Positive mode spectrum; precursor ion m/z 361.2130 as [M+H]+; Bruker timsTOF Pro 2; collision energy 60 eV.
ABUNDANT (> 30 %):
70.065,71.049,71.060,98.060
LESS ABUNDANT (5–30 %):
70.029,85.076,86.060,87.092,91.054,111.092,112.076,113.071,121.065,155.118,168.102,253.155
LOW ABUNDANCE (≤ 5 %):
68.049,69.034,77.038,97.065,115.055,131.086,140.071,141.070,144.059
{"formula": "C20H28N2O4", "smiles": "Cc1ccccc1OCCCC(=O)N1CCN(C(=O)C2CCCO2)CC1"}
